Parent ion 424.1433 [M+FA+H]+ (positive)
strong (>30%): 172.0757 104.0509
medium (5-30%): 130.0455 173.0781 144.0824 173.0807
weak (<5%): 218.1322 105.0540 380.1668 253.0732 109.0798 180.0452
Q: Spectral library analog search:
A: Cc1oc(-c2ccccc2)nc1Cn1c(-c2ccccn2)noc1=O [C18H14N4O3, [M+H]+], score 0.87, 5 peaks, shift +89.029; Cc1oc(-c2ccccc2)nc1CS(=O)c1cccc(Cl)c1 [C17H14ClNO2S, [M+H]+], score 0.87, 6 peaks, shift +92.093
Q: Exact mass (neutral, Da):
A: 377.1310
Q: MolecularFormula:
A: C20H19N5OS
Q: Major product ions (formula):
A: 172.0757 C11H10NO+; 144.0824 C10H10N+
Q: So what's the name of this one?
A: 4-(4-ethyl-5-{[(5-methyl-2-phenyl-1,3-oxazol-4-yl)methyl]sulfanyl}-4H-1,2,4-triazol-3-yl)pyridine
Q: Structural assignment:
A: CCn1c(SCc2nc(-c3ccccc3)oc2C)nnc1-c1ccncc1
Q: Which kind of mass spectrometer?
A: Bruker timsTOF Pro 2
Q: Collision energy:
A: stepped 20/40/60 eV
Q: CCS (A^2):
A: 205.5
